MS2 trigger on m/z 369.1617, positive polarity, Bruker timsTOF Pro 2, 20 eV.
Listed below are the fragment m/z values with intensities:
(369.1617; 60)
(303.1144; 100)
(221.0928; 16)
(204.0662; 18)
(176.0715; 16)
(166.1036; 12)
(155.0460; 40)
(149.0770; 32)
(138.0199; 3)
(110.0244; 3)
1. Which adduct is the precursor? [M+H]+
2. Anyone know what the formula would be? C21H21FN2O3
3. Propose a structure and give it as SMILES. O=C(CN1C(=O)C2C3C=CC(C3)C2C1=O)NCC1(c2ccccc2F)CC1
